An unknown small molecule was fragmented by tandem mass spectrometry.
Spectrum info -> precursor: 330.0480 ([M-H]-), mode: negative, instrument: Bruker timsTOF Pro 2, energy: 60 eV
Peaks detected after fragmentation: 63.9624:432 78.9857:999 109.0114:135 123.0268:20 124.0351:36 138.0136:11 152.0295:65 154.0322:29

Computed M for [M-H]-: 330.0480 + 1.0073 = 331.0553
Searched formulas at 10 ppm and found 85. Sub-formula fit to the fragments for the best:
C11H11F2N5O3S +0.6 ppm, 100%
C13H17NO5S2 +1.4 ppm, 100%
C10H18FNO6S2 -2.1 ppm, 100%
C15H14N3O2PS +2.5 ppm, 100%
C8H12F3N5O4S -2.8 ppm, 100%
Coverage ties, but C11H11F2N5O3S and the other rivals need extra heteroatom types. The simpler C13H17NO5S2 is right (+1.4 ppm; RDBE 6).
Sub-formulas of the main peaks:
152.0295 C8H8OS-, loss of C5H8NO4S
109.0114 C6H5S-, loss of C7H11NO5S
78.9857 CH3O2S-, loss of C12H13NO3S
63.9624 O2S-, loss of C13H16NO3S
Suggested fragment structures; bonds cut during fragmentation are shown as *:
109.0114 *Cc1cc(*)sc1C
78.9857 *S(C)(=O)=O
The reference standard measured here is 1-[4-(methanesulfonylmethyl)-5-methylthiophene-2-carbonyl]pyrrolidine-2-carboxylic acid, C13H17NO5S2, Cc1sc(C(=O)N2CCCC2C(=O)O)cc1CS(C)(=O)=O.
